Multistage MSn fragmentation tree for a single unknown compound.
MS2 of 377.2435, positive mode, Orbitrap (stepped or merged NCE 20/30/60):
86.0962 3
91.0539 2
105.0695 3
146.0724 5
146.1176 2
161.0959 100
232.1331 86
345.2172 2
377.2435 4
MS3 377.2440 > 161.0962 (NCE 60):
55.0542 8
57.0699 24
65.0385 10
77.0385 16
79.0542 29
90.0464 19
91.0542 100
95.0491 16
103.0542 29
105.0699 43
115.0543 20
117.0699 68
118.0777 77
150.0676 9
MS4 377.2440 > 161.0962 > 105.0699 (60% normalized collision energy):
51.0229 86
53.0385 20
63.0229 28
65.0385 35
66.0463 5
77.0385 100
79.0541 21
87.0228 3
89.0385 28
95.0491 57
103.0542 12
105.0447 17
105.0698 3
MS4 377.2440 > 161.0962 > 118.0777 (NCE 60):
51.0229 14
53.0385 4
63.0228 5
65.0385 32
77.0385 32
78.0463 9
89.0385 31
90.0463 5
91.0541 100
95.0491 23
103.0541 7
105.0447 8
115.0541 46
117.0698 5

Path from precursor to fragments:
C21H33N2O4+ -(C10H20N2O3)-> C11H13O+ -(C3H4O)-> C8H9+
C21H33N2O4+ -(C10H20N2O3)-> C11H13O+ -(C2H3O)-> C9H10+
adduct	[M+H]+
formula	C21H32N2O4
smiles	COC(=O)C(CC(C)C)NC(=O)CCNC(=O)c1ccc(C(C)(C)C)cc1
